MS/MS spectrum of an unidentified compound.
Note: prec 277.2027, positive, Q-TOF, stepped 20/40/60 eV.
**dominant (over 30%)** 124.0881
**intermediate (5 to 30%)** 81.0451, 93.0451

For [M+H]+ the neutral molecule weighs 277.2027 - 1.0073 = 276.1954.
7 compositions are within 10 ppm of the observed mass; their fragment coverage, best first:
C15H24N4O +1.5 ppm, 100%
C8H21FN10 +7.1 ppm, 89%
C12H25FN4O2 -2.6 ppm, 76%
C13H29N2O2P -4.5 ppm, 76%
Taking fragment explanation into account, C15H24N4O ranks highest (+1.5 ppm; RDBE 6).
Fragment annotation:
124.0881 C6H10N3+, loss of C9H15NO
93.0451 C5H5N2+, loss of C10H20N2O
81.0451 C4H5N2+, loss of C11H20N2O
Here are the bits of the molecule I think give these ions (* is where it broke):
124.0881 *N(C)Cc1cnccn1
93.0451 *Cc1cnccn1
81.0451 *c1cnccn1
Confirmed: N(C(=O)N(C)Cc1cnccn1)C1C(C)CCCC1C (C15H24N4O).
